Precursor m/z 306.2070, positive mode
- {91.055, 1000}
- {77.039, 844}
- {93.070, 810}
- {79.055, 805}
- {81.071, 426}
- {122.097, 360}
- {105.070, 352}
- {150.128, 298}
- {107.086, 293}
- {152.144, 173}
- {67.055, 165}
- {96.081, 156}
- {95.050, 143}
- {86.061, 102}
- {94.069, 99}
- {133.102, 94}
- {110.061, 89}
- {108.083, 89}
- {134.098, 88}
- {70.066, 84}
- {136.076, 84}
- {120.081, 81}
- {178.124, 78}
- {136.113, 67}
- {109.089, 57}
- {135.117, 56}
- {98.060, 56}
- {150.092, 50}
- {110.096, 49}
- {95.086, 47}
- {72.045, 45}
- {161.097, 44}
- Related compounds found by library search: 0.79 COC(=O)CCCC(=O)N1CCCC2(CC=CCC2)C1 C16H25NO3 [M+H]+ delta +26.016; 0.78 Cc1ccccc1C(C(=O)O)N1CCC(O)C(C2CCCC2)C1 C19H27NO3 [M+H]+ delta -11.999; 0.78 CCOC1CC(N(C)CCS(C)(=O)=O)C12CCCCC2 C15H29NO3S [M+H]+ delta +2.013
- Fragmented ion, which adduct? [M+H]+
- what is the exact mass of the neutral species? 305.1991
- Elemental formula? C18H27NO3
- What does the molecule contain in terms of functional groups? carboxylic acid, amide, piperidine
- Name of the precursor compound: 2-[1-(2-{2-azaspiro[5.5]undec-8-en-2-yl}-2-oxoethyl)cyclobutyl]acetic acid
- Predicted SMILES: O=C(O)CC1(CC(=O)N2CCCC3(CC=CCC3)C2)CCC1
- Instrument: Bruker timsTOF Pro 2
- Collision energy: 60 eV
- Collision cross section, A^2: 171.3
